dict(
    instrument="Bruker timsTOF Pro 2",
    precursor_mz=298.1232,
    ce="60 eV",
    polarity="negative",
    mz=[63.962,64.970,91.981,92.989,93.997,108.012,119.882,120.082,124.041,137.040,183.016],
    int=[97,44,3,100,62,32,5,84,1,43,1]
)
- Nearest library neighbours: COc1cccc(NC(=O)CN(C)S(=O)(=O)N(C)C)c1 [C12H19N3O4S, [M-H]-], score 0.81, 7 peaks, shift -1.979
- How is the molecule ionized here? [M-H]-
- what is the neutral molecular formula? C13H21N3O3S
- Fragment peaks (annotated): 120.082 C8H10N-, 108.012 C2H6NO2S-, 93.997 CH4NO2S-, 92.989 CH3NO2S-, 64.970 HO2S-, 63.962 O2S-
- Present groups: amide; sulfonamide; benzene ring
- What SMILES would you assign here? CCc1cccc(NC(=O)CN(C)S(=O)(=O)N(C)C)c1
